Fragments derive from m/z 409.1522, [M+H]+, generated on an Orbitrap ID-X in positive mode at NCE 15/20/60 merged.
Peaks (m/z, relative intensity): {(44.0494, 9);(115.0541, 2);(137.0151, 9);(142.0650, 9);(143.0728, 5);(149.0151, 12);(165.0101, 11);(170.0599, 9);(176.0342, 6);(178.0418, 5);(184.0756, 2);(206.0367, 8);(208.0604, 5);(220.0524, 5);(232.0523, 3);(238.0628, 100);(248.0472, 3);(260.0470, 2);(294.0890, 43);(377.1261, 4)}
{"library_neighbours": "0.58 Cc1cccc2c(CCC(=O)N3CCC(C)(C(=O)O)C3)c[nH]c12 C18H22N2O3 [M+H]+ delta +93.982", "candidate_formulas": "C20H25ClN2O5 (-0.7 ppm), C16H21ClF4N6 (-0.8 ppm), C15H22F2N4O7 (-1.8 ppm), C20H31Cl2FOS (-1.8 ppm); 85 CHNOPSFCl formulas within 5 ppm", "formula": "C20H25ClN2O5", "fragments": "294.0890 C15H17ClNO3+; 238.0628 C12H13ClNO2+; 208.0604 C10H10NO4+; 206.0367 C11H9ClNO+; 178.0418 C10H9ClN+; 170.0599 C11H8NO+; 142.0650 C10H8N+; 44.0494 C2H6N+", "smiles": "CCOC(=O)C1=C(COCCN)NC(C)=C(C(=O)OC)C1c1ccccc1Cl", "name": "Levamlodipine"}
